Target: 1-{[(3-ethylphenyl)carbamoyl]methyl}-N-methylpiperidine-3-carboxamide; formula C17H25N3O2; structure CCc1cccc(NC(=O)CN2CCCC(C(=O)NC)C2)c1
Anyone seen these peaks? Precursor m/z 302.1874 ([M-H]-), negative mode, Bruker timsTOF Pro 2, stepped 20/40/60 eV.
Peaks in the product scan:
Abundant, > 30 %: [120.0823	177.1038	302.1879]
Less abundant, 5–30 %: [105.0590	112.0767]
Low abundance, ≤ 5 %: [124.0769	181.0984	189.1033]
